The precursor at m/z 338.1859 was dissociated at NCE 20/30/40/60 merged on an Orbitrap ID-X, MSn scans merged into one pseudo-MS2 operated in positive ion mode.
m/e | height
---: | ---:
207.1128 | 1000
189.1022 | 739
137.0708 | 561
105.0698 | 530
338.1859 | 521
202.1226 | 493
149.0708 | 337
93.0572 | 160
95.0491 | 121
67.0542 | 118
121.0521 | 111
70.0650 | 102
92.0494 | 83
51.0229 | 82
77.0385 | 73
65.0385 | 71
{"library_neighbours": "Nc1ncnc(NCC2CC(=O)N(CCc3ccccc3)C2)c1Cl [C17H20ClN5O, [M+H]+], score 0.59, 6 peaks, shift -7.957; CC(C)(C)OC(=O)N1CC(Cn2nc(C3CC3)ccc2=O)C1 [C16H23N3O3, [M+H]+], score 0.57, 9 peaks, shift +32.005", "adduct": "[M+H]+", "neutral_mass": "337.1790", "candidate_formulas": "C20H23N3O2 (-1.2 ppm), C12H25ClFN7O (-2.0 ppm), C13H20FN9O (+3.4 ppm), C15H26F3N3S (-3.9 ppm), C14H29Cl2N5 (-4.1 ppm); 15 CHNOPSFCl formulas within 5 ppm", "formula": "C20H23N3O2", "diagnostic_ions": "77.0385 = phenyl", "rdbe": "11", "smiles": "Cc1ccccc1CC(=O)N1CC(Cn2nc(C3CC3)ccc2=O)C1"}
